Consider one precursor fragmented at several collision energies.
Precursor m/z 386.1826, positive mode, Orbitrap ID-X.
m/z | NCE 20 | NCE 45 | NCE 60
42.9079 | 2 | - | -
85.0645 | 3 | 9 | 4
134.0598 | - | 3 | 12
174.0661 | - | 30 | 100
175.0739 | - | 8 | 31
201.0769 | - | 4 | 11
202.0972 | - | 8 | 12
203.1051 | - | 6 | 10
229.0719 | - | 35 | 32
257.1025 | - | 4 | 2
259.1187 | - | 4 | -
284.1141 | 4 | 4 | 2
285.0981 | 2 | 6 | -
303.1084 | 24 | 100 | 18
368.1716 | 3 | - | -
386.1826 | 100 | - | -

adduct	[M+H]+
fragments	229.0719 C11H9N4O2+, 201.0769 C10H9N4O+, 134.0598 C8H8NO+
formula	C19H23N5O4
smiles	CCOc1ccc(N2CCn3c2nnc(C(=O)NCC2CCCO2)c3=O)cc1
